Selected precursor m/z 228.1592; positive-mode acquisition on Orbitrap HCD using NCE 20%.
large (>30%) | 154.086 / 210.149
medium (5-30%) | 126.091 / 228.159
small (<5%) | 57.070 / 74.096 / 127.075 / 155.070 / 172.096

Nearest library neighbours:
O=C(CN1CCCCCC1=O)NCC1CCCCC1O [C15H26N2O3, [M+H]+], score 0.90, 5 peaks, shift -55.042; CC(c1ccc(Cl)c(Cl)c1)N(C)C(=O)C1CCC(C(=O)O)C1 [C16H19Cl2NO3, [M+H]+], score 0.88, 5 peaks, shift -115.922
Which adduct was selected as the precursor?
[M+H]+
Formula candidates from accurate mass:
C12H21NO3 (-1.0 ppm)
Formula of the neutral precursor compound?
C12H21NO3
Which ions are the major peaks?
210.149 C12H20NO2+, 154.086 C8H12NO2+, 127.075 C7H11O2+, 126.091 C7H12NO+, 57.070 C4H9+
What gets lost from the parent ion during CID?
H2O (water) to 210.149
From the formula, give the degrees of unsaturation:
3
Canonical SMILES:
CC(C)(C)NC(=O)CC1(C(=O)O)CCCC1
